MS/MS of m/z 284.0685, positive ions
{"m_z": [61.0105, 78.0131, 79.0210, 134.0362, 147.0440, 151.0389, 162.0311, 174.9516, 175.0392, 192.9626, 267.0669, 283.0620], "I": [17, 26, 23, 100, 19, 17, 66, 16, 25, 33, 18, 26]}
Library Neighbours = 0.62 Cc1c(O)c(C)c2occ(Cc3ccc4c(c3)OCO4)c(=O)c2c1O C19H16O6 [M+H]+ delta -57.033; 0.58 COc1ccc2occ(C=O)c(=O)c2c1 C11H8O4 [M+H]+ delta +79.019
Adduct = [M]+
Neutral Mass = 284.0685
Formula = C16H12O5
Np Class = Shikimates and Phenylpropanoids > Isoflavonoids > Pterocarpan
Groups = phenol, benzene ring
Smiles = Oc1ccc2c(c1)OCC1c3cc4c(cc3OC21)OCO4
Name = (-)-Maackiain
Main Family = Fabaceae
Instrument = Orbitrap ID-X
Collision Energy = NCE 45%
